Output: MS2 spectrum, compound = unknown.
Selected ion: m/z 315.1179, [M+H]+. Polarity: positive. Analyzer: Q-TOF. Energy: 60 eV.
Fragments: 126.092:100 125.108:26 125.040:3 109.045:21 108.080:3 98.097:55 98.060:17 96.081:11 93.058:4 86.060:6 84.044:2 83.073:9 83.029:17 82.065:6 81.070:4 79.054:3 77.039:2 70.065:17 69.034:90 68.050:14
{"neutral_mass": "314.1100", "precursor_ion": "C14H20FN2O3S+", "fragments": "126.092 C7H12NO+, 125.108 C7H13N2+, 109.045 C7H6F+, 98.097 C6H12N+, 69.034 C4H5O+", "diagnostic_ions": "109.045 = fluorobenzyl; 70.065 = pyrrolinium (proline/pyrrolidine immonium)", "formula": "C14H19FN2O3S", "rdbe": "6", "groups": "lactam, sulfonamide, benzene ring, aryl fluoride", "name": "2-fluoro-4-methyl-N-[1-(2-oxopyrrolidin-1-yl)propan-2-yl]benzene-1-sulfonamide", "smiles": "Cc1ccc(S(=O)(=O)NC(C)CN2CCCC2=O)c(F)c1"}
